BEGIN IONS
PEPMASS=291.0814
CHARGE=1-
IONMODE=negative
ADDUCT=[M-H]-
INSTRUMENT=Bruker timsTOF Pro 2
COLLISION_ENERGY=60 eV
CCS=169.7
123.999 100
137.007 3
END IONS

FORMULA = C14H16N2O3S
FRAGMENTS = 123.999 C6H4OS-
GROUPS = amide; methoxy; thioether; benzene ring
SMILES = COc1ccc(SC(C)C(=O)Nc2cc(C)no2)cc1
NAME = 2-[(4-methoxyphenyl)sulfanyl]-N-(3-methyl-1,2-oxazol-5-yl)propanamide
